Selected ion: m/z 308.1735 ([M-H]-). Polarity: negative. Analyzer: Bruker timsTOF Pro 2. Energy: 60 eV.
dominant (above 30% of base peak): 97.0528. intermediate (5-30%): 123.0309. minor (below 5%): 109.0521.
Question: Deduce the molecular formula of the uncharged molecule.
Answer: C14H23N5O3
Question: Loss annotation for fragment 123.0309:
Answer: C10H19NO2
Question: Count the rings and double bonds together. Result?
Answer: 6
Question: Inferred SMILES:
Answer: C(=O)(CN1CCCCC(OC)C1=O)Nc1nc(C)nn1CC
